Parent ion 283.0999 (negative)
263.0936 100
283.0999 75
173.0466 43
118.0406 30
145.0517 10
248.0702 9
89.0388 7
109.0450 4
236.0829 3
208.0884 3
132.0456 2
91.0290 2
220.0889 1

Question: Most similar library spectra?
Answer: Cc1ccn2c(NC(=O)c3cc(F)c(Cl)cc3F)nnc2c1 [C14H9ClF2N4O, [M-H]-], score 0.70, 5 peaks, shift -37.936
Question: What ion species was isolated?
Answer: [M-H]-
Question: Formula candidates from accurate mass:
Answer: C15H13FN4O (-0.6 ppm), C9H21ClN4O2S (-0.7 ppm), C14H20O4S (-3.7 ppm), C10H16N6O2S (+5.7 ppm); 31 CHNOPSFCl formulas within 10 ppm
Question: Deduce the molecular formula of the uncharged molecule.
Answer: C15H13FN4O
Question: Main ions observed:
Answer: 263.0936 C15H11N4O-; 248.0702 C14H8N4O-; 173.0466 C8H5N4O-; 145.0517 C7H5N4-; 118.0406 C6H4N3-
Question: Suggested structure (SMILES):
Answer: Cc1cccc(C(=O)NCc2nc3cccnc3[nH]2)c1F
Question: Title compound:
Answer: 2-fluoro-N-({3H-imidazo[4,5-b]pyridin-2-yl}methyl)-3-methylbenzamide
Question: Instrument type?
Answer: Bruker timsTOF Pro 2
Question: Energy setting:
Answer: stepped 20/40/60 eV
Question: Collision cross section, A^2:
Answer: 183.4
